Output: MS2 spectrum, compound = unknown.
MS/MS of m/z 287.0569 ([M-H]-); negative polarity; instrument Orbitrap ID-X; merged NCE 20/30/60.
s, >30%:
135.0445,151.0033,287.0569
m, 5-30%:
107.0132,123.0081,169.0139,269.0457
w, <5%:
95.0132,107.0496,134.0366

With [M-H]- as the ion type, we get M = 287.0569 + 1.0073 = 288.0642.
A 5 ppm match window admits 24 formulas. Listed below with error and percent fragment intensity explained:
C8H12N6O4S +0.4 ppm, 100%
C12H13FO7 -1.2 ppm, 100%
C15H12O6 +2.7 ppm, 100%
Coverage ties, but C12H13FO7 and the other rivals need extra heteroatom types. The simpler C15H12O6 is right (+2.7 ppm; RDBE 10).
Breaking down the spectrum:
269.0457 C15H9O5-, loss of water (H2O)
151.0033 C7H3O4-, loss of C8H8O2
135.0445 C8H7O2-, loss of C7H4O4
134.0366 C8H6O2-, loss of C7H5O4
123.0081 C6H3O3-, loss of C9H8O3
107.0132 C6H3O2-, loss of C9H8O4
From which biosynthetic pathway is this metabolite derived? Shikimates and Phenylpropanoids / Flavonoids / Chalcones
Compound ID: Okanin; molecular formula C15H12O6; SMILES O=C(C=Cc1ccc(O)c(O)c1)c1ccc(O)c(O)c1O
